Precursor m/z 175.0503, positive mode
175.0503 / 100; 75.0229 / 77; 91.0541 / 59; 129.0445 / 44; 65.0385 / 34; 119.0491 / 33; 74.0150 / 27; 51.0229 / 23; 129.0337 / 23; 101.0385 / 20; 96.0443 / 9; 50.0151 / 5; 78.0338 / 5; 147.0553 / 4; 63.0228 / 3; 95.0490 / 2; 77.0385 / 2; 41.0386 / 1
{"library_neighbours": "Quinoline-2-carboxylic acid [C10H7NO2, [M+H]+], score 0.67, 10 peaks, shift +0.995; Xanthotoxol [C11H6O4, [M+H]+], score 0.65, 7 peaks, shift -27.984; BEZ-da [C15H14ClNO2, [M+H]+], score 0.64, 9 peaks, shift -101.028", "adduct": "[M+H]+", "formula": "C9H6N2O2", "fragments": "147.0553 C8H7N2O+; 129.0445 C8H5N2+", "groups": "carboxylic acid; benzene ring", "smiles": "O=C(O)c1cc2ccccc2nn1", "name": "cinnoline-3-carboxylic acid", "instrument": "Orbitrap ID-X, MSn scans merged into one pseudo-MS2", "collision_energy": "stepped or merged NCE 20/40/45/60"}
